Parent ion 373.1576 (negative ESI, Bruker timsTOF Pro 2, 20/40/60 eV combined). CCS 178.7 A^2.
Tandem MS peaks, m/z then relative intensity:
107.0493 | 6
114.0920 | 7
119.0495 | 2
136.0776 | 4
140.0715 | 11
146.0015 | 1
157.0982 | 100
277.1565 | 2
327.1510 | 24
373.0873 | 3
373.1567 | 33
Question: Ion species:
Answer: [M+HCOO]-
Question: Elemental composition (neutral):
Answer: C16H22F2N2O3
Question: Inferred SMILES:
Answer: O=C(NCCc1ccccc1OC(F)F)NC1CCCCC1O
